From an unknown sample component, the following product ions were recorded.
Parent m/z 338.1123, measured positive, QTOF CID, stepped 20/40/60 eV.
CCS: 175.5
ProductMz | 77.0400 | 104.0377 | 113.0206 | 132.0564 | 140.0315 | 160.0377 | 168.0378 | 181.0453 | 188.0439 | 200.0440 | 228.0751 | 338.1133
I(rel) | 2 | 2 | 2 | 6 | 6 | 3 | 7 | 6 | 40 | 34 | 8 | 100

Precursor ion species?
[M+H]+
Neutral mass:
337.1038
What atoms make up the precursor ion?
C16H15F3N3O2+
Fragment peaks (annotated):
228.0751 C10H9F3N3+; 200.0440 C8H5F3N3+; 188.0439 C7H5F3N3+
Composition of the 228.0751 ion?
C10H9F3N3+
What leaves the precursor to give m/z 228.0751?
C6H6O2
Composition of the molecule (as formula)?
C16H14F3N3O2
IHD?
10
Functional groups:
alcohol; benzene ring; pyridine; pyrazole; trifluoromethyl
Write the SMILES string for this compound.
OC(COc1ccccc1)Cn1nc(C(F)(F)F)c2cnccc21
